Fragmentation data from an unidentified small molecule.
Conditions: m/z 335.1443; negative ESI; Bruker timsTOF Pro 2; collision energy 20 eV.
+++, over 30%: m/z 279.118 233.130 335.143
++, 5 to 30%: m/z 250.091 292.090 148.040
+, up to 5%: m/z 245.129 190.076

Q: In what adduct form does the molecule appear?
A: [M-H]-
Q: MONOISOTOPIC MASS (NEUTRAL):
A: 336.1508
Q: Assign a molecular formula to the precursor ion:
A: C17H23N2O3S-
Q: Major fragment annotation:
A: 279.118 C14H19N2O2S-, 250.091 C13H16NO2S-, 233.130 C13H17N2O2-
Q: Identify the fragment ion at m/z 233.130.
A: C13H17N2O2-
Q: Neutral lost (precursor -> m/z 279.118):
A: C3H4O
Q: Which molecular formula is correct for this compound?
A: C17H24N2O3S
Q: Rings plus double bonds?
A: 7
Q: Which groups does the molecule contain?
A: amide, thioether, benzene ring
Q: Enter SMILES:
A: CCC(=O)N1CSCC1C(=O)Nc1ccc(OC(C)C)cc1C
